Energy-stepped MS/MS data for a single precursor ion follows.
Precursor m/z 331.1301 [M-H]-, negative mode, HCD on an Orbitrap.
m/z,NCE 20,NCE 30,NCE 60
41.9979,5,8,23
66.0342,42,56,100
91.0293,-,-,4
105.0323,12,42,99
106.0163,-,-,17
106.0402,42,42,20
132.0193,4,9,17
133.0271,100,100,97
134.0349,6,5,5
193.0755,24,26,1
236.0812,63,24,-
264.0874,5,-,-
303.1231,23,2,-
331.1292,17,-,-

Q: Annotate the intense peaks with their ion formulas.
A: 193.0755 C13H9N2-, 41.9979 CNO-
Q: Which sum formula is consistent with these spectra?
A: C18H16N6O
Q: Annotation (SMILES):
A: O=C(Nc1cccn2nnnc12)C(Cc1ccccc1)n1cccc1
